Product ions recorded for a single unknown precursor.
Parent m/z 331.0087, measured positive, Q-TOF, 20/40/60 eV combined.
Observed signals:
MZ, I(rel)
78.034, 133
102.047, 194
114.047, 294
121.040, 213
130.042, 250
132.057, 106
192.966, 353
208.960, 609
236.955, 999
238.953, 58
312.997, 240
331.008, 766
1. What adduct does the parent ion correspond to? [M+H]+
2. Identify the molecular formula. C15H11BrN2O2
3. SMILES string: O=C(Nc1ccccn1)C1=Cc2cc(Br)ccc2OC1
